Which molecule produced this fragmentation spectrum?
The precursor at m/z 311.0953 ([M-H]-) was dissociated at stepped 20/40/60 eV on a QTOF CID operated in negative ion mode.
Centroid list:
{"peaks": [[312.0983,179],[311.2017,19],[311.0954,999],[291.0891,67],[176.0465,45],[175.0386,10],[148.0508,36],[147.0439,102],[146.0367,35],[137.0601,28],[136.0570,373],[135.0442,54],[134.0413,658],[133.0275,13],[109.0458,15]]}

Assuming [M-H]-, subtracting the adduct gives 311.0953 + 1.0073 = 312.1026 Da for the neutral.
Filtering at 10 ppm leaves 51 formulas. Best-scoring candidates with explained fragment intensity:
C16H13FN4O2 +1.0 ppm, 82%
C13H14F2N4O3 -2.6 ppm, 78%
C11H13F5N4O +5.2 ppm, 77%
Fragment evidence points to C16H13FN4O2; deviation +1.0 ppm, 12 rings plus double bonds.
Diagnostic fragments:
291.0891 C16H11N4O2-, loss of hydrogen fluoride (FH)
176.0465 C8H6N3O2-, loss of C8H6FN
136.0570 C8H7FN-, loss of C8H5N3O2
134.0413 C8H5FN-, loss of C8H7N3O2
Substructures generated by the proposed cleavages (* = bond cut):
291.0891 *c1ccc2c(c1)N(C(=O)c1cnc3c(cnn3C)c1O)CC2
176.0465 *C(=O)c1cnc2c(cnn2C)c1O
136.0570 *N1CCc2ccc(F)cc21
134.0413 *N1CCc2ccc(F)cc21
All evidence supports C16H13FN4O2 with the connectivity Cn1ncc2c(O)c(C(=O)N3CCc4ccc(F)cc43)cnc21.
